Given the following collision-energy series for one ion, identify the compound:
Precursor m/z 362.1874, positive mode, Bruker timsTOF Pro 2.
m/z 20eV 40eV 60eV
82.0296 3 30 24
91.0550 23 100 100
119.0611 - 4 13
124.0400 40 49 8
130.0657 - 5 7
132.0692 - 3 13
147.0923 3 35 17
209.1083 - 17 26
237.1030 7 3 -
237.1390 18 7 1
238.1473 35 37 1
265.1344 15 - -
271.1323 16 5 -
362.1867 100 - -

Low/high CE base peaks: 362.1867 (C22H24N3O2+) / 91.0550 (C7H7+).
adduct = [M+H]+
fragments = 271.1323 C15H17N3O2+, 265.1344 C17H17N2O+, 238.1473 C16H18N2+, 237.1390 C16H17N2+, 209.1083 C14H13N2+, 147.0923 C9H11N2+, 132.0692 C8H8N2+, 124.0400 C6H6NO2+
formula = C22H23N3O2
smiles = Cc1noc(C)c1C(=O)N1CCCN(Cc2ccccc2)c2ccccc21
